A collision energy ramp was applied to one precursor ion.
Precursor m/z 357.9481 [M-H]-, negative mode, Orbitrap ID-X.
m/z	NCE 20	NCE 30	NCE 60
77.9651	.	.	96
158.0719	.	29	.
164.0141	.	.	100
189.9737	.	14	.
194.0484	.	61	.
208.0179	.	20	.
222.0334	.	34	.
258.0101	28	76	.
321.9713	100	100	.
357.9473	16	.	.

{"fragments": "321.9713 C9H9ClN3O4S2-, 258.0101 C9H9ClN3O2S-, 222.0334 C9H8N3O2S-, 208.0179 C8H6N3O2S-, 189.9737 C6H5ClNO2S-, 77.9651 NO2S-", "formula": "C9H11Cl2N3O4S2", "class": "Benzothiadiazines", "smiles": "CN1C(CCl)Nc2cc(Cl)c(S(N)(=O)=O)cc2S1(=O)=O", "name": "methyclothiazide"}
